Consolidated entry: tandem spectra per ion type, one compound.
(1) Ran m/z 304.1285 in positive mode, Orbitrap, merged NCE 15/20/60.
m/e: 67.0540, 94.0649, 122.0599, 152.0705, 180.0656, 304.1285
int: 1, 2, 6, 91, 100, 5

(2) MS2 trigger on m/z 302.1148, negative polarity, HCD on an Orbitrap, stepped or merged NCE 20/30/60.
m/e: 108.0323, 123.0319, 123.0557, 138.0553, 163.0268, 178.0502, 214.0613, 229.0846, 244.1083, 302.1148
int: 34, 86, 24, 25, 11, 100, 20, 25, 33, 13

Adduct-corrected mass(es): 303.1212 from 304.1285 as [M+H]+; 303.1221 from 302.1148 as [M-H]-.
{"formula": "C15H17N3O4", "fragments": "from the [M-H]- precursor, 244.1083 C13H14N3O2-; 229.0846 C12H11N3O2-; 178.0502 C9H8NO3-; 123.0319 C6H5NO2-; 108.0323 C5H4N2O-", "smiles": "COc1ccc(NC(=O)Cn2cc(OC)c(=O)cc2C)cn1"}
